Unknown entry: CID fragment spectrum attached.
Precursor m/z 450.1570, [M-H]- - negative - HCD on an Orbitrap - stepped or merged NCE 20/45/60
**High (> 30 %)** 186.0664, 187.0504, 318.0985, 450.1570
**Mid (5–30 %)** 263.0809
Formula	C26H21N5O3
Groups	amide, benzene ring, furan, pyrazole, pyrimidine
Smiles	O=C(CCc1ccccc1)Nc1cc(-c2ccco2)nn1-c1nc(=O)cc(-c2ccccc2)[nH]1
